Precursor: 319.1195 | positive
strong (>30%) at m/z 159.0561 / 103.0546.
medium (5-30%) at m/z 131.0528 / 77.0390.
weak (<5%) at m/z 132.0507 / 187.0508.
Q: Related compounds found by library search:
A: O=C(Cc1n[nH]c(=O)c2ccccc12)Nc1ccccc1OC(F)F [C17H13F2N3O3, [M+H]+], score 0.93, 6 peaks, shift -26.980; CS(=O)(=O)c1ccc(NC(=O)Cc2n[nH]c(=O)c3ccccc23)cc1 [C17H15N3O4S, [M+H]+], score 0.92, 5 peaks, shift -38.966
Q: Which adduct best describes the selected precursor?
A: [M+H]+
Q: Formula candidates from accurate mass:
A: C18H14N4O2 (+1.7 ppm), C8H20F2N6OS2 (+4.5 ppm), C7H20ClFN8OS (-9.8 ppm); 60 CHNOPSFCl formulas within 10 ppm
Q: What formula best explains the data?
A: C18H14N4O2
Q: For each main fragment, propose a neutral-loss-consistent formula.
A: 159.0561 C9H7N2O+, 77.0390 C6H5+
Q: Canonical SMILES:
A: c1c(C#N)ccc(C)c1NC(=O)Cc1n[nH]c(=O)c2ccccc12
Q: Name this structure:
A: N-(5-cyano-2-methylphenyl)-2-(4-oxo-3,4-dihydrophthalazin-1-yl)acetamide
Q: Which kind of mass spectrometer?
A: Bruker timsTOF Pro 2
Q: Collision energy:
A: 40 eV
Q: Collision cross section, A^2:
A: 176.4
